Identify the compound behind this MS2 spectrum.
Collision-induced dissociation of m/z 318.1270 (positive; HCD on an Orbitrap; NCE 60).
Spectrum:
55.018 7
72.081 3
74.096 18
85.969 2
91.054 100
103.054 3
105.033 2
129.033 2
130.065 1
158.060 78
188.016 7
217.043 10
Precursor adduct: [M+H]+. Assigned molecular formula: C16H19N3O2S. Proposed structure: CCN(CC)C(=O)CSc1nc(=O)cc(-c2ccccc2)[nH]1.
